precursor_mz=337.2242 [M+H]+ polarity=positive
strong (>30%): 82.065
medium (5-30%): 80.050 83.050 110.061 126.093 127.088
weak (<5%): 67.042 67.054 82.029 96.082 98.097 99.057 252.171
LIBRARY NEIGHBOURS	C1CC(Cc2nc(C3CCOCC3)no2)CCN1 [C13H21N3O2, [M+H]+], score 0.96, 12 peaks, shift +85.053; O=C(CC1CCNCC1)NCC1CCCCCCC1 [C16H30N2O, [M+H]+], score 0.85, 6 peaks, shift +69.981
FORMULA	C17H28N4O3
PRECURSOR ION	C17H29N4O3+
SMILES	CCC(N)C(=O)N1CCC(Cc2nc(C3CCOCC3)no2)CC1
INSTRUMENT	Bruker timsTOF Pro 2
COLLISION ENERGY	60 eV
CCS	175.9
